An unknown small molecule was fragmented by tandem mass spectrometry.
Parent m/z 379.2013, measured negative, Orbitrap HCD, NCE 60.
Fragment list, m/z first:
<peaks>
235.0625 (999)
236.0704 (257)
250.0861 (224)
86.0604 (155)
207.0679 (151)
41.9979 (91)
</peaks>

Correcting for [M-H]-, the parent compound comes out at 379.2013 + 1.0073 = 380.2086 Da.
A 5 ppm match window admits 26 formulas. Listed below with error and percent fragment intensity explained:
C16H25FN8O2 +0.3 ppm, 74%
C18H29ClN6O -1.5 ppm, 92%
C15H29F5N2O3 -3.3 ppm, 73%
C23H28N2O3 -3.7 ppm, 100%
Scoring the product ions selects C23H28N2O3 (mass error -3.7 ppm, RDBE 11).
Interpreting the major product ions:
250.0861 C16H12NO2-, loss of C7H15NO
86.0604 C4H8NO-, loss of C19H19NO2
41.9979 CNO-, loss of C22H27NO2; cyanate
Our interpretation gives N-[2-(4-ethoxy-3-methoxyphenyl)-2-(1H-indol-3-yl)ethyl]butanamide (C23H28N2O3): c1cccc2[nH]cc(C(CNC(=O)CCC)c3ccc(OCC)c(OC)c3)c12
